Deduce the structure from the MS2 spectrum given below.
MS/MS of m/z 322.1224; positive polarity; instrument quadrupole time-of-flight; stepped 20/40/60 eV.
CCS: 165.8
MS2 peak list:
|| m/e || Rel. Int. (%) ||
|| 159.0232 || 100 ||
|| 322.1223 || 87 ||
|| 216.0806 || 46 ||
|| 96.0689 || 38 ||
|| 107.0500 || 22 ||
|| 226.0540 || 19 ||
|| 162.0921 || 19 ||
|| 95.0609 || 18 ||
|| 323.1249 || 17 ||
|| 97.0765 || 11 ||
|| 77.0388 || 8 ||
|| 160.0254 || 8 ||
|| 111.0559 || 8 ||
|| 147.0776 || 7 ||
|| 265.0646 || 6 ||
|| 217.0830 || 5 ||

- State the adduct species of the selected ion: [M+H]+
- Which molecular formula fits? C15H19N3O3S
- Identify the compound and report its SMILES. O1c2ccccc2CN(S(=O)(=O)c2cnn(C)c2C)CC1C
